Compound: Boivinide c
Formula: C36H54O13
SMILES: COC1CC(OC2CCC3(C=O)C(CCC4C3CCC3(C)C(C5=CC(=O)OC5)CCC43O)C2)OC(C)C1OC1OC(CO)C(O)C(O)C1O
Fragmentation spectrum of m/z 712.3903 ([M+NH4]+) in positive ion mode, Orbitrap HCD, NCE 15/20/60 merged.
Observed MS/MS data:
+++ > 30 % | 389.2328,113.0593,371.2220,353.2112
++ 5–30 % | 69.0332,145.0856,95.0488,97.0645,275.1125,67.0540,85.0281,71.0489,325.2165,335.2012,79.0539
+ ≤ 5 % | 97.0282,125.0595,257.1023
